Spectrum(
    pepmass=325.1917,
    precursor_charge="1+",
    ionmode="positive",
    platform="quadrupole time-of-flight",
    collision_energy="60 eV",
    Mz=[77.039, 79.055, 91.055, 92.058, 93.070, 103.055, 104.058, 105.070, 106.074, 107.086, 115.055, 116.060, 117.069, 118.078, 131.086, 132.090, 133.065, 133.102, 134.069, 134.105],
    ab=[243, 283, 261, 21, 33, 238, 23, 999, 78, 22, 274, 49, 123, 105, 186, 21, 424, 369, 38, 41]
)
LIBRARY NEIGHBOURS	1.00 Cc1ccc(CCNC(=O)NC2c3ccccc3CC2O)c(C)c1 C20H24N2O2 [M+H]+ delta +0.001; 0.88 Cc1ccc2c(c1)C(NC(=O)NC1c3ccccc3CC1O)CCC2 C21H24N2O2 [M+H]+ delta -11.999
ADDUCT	[M+H]+
FORMULA	C20H24N2O2
NAME	1-[2-(3,5-dimethylphenyl)ethyl]-3-[(1R,2S)-2-hydroxy-2,3-dihydro-1H-inden-1-yl]urea
SMILES	Cc1cc(C)cc(CCNC(=O)NC2c3ccccc3CC2O)c1
